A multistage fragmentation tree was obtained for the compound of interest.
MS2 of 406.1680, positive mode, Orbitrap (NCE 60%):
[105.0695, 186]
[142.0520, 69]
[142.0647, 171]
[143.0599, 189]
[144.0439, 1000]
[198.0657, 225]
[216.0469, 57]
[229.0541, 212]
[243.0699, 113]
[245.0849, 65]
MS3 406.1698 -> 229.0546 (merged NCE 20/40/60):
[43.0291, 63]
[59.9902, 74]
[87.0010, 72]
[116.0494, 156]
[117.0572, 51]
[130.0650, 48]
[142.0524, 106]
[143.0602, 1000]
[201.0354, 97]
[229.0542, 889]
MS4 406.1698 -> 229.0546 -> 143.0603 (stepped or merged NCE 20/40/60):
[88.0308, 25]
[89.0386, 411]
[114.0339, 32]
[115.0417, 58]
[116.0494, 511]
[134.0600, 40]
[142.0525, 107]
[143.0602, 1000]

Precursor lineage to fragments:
C22H24N5OS+ -(C11H15NO)-> C11H9N4S+
1. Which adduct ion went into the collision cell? [M+H]+
2. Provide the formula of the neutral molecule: C22H23N5OS
3. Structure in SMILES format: CCn1c(SCC(=O)NCCc2ccccc2)nnc1-c1c[nH]c2ccccc12
